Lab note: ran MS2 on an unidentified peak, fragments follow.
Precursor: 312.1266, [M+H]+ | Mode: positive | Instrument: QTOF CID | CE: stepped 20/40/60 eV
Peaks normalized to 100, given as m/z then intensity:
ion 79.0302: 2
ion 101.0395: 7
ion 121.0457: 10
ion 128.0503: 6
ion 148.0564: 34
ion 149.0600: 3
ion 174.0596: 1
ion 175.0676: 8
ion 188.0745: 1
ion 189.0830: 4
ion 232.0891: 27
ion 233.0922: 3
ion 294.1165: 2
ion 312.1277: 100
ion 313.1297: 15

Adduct [M+H]+ -> M = 312.1266 - 1.0073 = 311.1193 Da
Formula: C16H14FN5O, +3.5 ppm, RDBE 12 (one of 35 candidates at 10 ppm).
Top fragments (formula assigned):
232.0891 C12H11FN3O+, loss of C4H4N2
189.0830 C11H10FN2+, loss of C5H5N3O
175.0676 C10H8FN2+, loss of C6H7N3O
Fragment-to-structure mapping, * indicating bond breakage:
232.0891 *C(=O)NCc1cc(F)ccc1-n1ccnc1C
189.0830 *Cc1cc(F)ccc1-n1ccnc1C
175.0676 *c1cc(F)ccc1-n1ccnc1C
The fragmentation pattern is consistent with Cc1nccn1-c1ccc(F)cc1CNC(=O)c1cnccn1, formula C16H14FN5O.
